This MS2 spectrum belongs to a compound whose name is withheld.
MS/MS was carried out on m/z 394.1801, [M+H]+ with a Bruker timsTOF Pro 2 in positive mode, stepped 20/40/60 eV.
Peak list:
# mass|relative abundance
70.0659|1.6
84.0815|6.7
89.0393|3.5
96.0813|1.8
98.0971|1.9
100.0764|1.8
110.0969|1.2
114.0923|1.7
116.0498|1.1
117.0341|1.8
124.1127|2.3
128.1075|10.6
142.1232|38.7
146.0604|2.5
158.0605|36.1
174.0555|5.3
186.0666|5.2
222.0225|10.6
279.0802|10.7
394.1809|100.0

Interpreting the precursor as [M+H]+ gives M = 394.1801 - 1.0073, i.e. 393.1728 Da.
Formula: C19H27N3O4S, +1.5 ppm, RDBE 8 (one of 91 candidates at 10 ppm).
Given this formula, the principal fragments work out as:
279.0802 C13H15N2O3S+, loss of C6H13NO
222.0225 C10H8NO3S+, loss of C9H20N2O
158.0605 C10H8NO+, loss of C9H20N2O3S
142.1232 C8H16NO+, loss of C11H12N2O3S
128.1075 C7H14NO+, loss of C12H14N2O3S
84.0815 C5H10N+, loss of C14H18N2O4S
It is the C19H27N3O4S compound drawn as Cc1nc(-c2ccc(S(=O)(=O)N(C)CCN3CC(C)OC(C)C3)cc2)co1.
